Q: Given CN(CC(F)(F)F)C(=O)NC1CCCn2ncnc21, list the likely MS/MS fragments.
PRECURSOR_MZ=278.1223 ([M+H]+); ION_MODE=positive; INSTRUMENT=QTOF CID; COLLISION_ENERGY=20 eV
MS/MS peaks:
strong (>30%): 278.123 165.078 122.072
weak (<5%): 114.053 140.032
Ion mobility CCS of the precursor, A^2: 155.0
